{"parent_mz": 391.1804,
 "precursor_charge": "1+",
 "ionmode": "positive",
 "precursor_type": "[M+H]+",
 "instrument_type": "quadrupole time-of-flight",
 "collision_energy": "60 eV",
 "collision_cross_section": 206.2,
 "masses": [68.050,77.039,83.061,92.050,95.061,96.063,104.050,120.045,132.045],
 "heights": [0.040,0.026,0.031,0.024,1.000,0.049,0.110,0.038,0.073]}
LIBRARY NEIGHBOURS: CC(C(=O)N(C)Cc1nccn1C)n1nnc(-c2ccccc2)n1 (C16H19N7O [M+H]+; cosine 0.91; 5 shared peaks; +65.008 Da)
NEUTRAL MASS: 390.1726
CANDIDATE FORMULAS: C19H26N4O3S (+1.4 ppm), C21H27ClF4 (-1.6 ppm), C17H33Cl2FO4 (-2.2 ppm), C17H31ClF3O2P (+7.4 ppm); 104 CHNOPSFCl formulas within 10 ppm
FORMULA: C19H26N4O3S
FRAGMENTS: 132.045 C8H6NO+; 120.045 C7H6NO+; 104.050 C7H6N+; 95.061 C5H7N2+; 83.061 C4H7N2+; 68.050 C4H6N+
DIAGNOSTIC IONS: 77.039 = phenyl
NAME: N-{4-[cyclohexyl(methyl)sulfamoyl]phenyl}-2-(4-methyl-1H-pyrazol-1-yl)acetamide
SMILES: Cc1cnn(CC(=O)Nc2ccc(S(=O)(=O)N(C)C3CCCCC3)cc2)c1
